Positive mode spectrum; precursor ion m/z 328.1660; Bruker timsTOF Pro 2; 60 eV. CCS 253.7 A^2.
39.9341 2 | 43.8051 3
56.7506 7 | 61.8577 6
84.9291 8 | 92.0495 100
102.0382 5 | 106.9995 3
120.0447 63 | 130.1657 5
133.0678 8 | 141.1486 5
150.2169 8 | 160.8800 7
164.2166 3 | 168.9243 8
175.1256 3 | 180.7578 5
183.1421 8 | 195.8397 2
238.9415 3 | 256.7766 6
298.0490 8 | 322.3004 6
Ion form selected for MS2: [M+H]+
Which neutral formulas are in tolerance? C18H21N3O3 (+1.3 ppm), C12H23F2N3O5 (-5.7 ppm), C14H27ClFNO4 (-7.8 ppm), C12H26ClN3O5 (+8.0 ppm), C16H20F3N3O (+8.8 ppm); 36 CHNOPSFCl formulas within 10 ppm
What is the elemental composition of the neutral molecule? C18H21N3O3
Functional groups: amide; methoxy; pyridine; pyrrolidine
Structure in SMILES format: COC1CC(COc2cccnc2)N(C(=O)c2ccc(C)nc2)C1
